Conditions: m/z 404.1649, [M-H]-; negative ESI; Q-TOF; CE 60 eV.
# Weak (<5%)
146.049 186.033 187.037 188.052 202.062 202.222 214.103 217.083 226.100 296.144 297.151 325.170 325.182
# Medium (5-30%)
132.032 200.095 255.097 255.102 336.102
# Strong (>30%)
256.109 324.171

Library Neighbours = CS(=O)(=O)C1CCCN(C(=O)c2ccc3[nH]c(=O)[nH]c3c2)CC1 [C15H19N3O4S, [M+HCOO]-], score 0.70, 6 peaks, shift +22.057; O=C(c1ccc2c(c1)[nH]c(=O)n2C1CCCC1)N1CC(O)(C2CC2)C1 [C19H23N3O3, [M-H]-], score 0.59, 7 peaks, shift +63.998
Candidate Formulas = C20H27N3O4S (-0.1 ppm), C18H29F2N3OS2 (+0.4 ppm), C23H23F4NO (+1.5 ppm), C11H26F2N7O5P (+5.1 ppm); 113 CHNOPSFCl formulas within 10 ppm
Formula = C20H27N3O4S
Fragments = 336.102 C15H18N3O4S-; 325.182 C19H23N3O2-; 324.171 C19H22N3O2-; 256.109 C14H14N3O2-; 202.062 C10H8N3O2-
Groups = amide; sulfone; benzene ring; imidazole
Smiles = CS(=O)(=O)C1CCCN(C(=O)c2ccc3c(c2)[nH]c(=O)n3C2CCCC2)CC1
